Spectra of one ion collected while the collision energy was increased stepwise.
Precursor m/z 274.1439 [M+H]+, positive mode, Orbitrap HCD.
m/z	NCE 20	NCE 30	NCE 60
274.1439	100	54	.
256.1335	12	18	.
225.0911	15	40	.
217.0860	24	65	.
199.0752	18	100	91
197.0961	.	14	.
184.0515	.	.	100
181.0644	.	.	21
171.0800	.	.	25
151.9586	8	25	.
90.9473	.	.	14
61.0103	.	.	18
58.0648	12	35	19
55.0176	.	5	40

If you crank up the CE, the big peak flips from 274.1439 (C16H20NO3+) to 184.0515 (C12H8O2+).
1. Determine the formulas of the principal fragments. 256.1335 C16H18NO2+, 225.0911 C15H13O2+, 217.0860 C13H13O3+, 199.0752 C13H11O2+, 197.0961 C14H13O+, 184.0515 C12H8O2+, 181.0644 C13H9O+, 171.0800 C12H11O+
2. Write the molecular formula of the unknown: C16H19NO3
3. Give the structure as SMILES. CN1CCC23C=CC(O)CC2Oc2c(O)ccc(c23)C1
4. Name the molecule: Sanguinine
5. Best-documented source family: Amaryllidaceae
